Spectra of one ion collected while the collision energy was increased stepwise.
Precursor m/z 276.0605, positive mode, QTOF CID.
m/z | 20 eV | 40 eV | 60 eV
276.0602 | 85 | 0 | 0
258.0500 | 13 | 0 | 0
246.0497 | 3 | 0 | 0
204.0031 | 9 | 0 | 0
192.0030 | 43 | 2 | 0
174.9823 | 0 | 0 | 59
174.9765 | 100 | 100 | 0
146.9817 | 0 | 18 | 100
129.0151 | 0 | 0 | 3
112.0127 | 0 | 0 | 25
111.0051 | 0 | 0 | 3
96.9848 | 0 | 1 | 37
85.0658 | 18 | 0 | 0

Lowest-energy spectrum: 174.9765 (C7H2ClF2O+) on top. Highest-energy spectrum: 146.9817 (C6H2ClF2+) on top.
{"adduct": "[M+H]+", "fragments": "258.0500 C12H11ClF2NO+, 192.0030 C7H5ClF2NO+, 174.9823 C9H2ClNO+, 174.9765 C7H2ClF2O+, 146.9817 C6H2ClF2+, 112.0127 C6H2F2+, 85.0658 C5H9O+", "formula": "C12H12ClF2NO2", "smiles": "c1(Cl)cc(F)c(F)cc1C(=O)NCC1CCCO1"}
